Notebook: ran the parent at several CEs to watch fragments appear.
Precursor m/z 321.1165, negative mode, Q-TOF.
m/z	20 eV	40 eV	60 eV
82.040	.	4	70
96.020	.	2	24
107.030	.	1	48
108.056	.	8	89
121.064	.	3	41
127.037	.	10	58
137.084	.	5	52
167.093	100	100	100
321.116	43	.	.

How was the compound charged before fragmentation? [M-H]-. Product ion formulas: 167.093 C7H11N4O-, 137.084 C6H9N4-, 127.037 C7H5F2-, 108.056 C5H6N3-, 107.030 C7H4F-, 96.020 C3H2N3O-, 82.040 C3H4N3-. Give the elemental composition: C15H16F2N4O2. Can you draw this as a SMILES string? O=C(Cc1cc(F)ccc1F)NCC1CCOC1c1ncn[nH]1.
